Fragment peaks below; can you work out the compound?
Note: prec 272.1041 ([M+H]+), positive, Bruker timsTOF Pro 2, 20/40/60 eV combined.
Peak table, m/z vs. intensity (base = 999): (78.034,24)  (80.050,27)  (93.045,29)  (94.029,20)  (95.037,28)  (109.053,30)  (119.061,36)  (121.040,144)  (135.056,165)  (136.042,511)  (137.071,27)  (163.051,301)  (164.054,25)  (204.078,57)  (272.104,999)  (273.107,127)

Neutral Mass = 271.0957
Precursor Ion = C14H14N3O3+
Fragments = 204.078 C10H10N3O2+, 163.051 C8H7N2O2+, 136.042 C7H6NO2+, 135.056 C7H7N2O+, 121.040 C6H5N2O+
Formula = C14H13N3O3
Rdbe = 10
Groups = amide, pyridine
Name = 5-cyclopropyl-3-{1H,2H,3H-pyrido[2,3-b][1,4]oxazine-1-carbonyl}-1,2-oxazole
Smiles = O=C(c1cc(C2CC2)on1)N1CCOc2ncccc21
